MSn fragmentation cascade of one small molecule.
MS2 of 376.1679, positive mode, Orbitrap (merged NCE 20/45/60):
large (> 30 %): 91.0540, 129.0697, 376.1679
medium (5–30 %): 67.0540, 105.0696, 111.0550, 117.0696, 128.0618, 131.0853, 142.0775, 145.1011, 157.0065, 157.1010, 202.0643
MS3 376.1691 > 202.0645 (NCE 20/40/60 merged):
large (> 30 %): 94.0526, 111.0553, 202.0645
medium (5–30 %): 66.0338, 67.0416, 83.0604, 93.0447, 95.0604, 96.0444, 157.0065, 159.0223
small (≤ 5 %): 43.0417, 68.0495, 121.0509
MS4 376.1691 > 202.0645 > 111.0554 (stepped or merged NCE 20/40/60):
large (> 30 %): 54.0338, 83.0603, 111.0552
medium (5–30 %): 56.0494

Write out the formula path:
C19H26N3O3S+ -(C12H14O)-> C7H12N3O2S+
Precursor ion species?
[M+H]+
Candidate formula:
C19H25N3O3S
In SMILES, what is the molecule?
CN(C)S(=O)(=O)c1ccc(NCC2(c3ccccc3)CCOCC2)nc1
